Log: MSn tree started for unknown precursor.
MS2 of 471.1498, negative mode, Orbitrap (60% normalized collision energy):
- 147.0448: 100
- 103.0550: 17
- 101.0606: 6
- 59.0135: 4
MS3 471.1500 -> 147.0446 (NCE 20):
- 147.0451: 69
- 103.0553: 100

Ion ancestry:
C21H27O12- -(C12H20O10)-> C9H7O2-
{"adduct": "[M-H]-", "formula": "C21H28O12", "smiles": "O=C(C=Cc1ccccc1)OC1C(CO)OC(CO)(OC2OC(CO)C(O)C(O)C2O)C1O"}
